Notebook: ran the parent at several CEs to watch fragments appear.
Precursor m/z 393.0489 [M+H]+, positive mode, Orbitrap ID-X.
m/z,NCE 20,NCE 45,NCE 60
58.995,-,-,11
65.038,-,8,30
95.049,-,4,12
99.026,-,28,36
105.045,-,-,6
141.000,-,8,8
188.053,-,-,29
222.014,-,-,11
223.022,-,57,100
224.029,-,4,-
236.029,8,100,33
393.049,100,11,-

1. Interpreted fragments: 236.029 C12H11ClNS+; 222.014 C11H9ClNS+; 188.053 C11H10NS+; 99.026 C5H7S+
2. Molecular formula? C18H17ClN2O2S2
3. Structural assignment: Cc1nc(-c2ccc(Cl)cc2)sc1CCNS(=O)(=O)c1ccccc1
